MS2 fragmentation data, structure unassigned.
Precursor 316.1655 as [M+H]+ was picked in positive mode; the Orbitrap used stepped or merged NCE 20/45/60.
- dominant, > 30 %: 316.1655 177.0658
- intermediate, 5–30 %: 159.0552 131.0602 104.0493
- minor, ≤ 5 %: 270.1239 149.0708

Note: [M+H]+ assumed; M = 316.1655 - 1.0073 = 315.1582 Da.
Formula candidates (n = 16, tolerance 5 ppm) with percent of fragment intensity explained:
C17H21N3O3 -0.2 ppm, 100%
C8H23FN7O3P -0.6 ppm, 83%
C11H22N7O2P +3.1 ppm, 85%
C10H18FN9O2 +4.7 ppm, 85%
The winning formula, C17H21N3O3, shows a -0.2 ppm deviation and RDBE 9.
Formulas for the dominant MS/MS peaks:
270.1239 C15H16N3O2+, loss of ethanol (C2H6O)
159.0552 C9H7N2O+, loss of C8H15NO2
131.0602 C8H7N2+, loss of C9H15NO3
For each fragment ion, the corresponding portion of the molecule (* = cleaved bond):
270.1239 *C(=O)C1CCN(C(=O)c2cn3cc(C)ccc3n2)CC1
159.0552 *C(=O)c1cn2cc(C)ccc2n1
131.0602 *c1cn2cc(C)ccc2n1
Annotation: c1c(C(=O)N2CCC(C(=O)OCC)CC2)nc2ccc(C)cn12, C17H21N3O3
